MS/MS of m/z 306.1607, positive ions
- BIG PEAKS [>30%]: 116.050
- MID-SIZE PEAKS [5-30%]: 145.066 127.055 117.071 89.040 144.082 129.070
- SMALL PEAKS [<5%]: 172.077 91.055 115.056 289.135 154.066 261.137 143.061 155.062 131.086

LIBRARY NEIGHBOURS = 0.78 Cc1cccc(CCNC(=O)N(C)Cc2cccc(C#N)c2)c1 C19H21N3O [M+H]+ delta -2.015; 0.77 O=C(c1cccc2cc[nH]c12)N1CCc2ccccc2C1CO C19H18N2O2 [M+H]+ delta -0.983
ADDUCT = [M+H]+
CANDIDATE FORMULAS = C19H19N3O (+2.0 ppm), C11H20F5N3O (+2.5 ppm), C18H24ClNO (-4.0 ppm), C11H23F4N3S (-4.8 ppm); 23 CHNOPSFCl formulas within 10 ppm
FORMULA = C19H19N3O
DIAGNOSTIC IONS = 91.055 = benzyl/tropylium
GROUPS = amide; tertiary amine; nitrile; benzene ring; pyrrolidine
SMILES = N#Cc1cccc(CN2CC(C(N)=O)C(c3ccccc3)C2)c1
INSTRUMENT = Bruker timsTOF Pro 2
COLLISION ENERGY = 40 eV
CCS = 179.0
